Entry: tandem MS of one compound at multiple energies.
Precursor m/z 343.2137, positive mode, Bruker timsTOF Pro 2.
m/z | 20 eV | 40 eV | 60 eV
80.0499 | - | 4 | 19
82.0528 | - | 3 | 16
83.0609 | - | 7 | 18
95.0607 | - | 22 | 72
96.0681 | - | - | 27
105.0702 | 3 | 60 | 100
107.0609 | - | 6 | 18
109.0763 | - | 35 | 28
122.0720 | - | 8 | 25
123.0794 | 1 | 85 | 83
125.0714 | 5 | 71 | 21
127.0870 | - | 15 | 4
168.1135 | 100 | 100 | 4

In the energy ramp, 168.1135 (C8H14N3O+) starts as the base peak and 105.0702 (C8H9+) ends as it.
adduct	[M+H]+
fragments	168.1135 C8H14N3O+, 127.0870 C6H11N2O+, 125.0714 C6H9N2O+, 122.0720 C6H8N3+, 109.0763 C6H9N2+, 107.0609 C6H7N2+, 105.0702 C8H9+, 96.0681 C5H8N2+
formula	C19H26N4O2
smiles	Cc1ccc(C(C)CNC(=O)N2CCOC(c3cnn(C)c3)C2)cc1
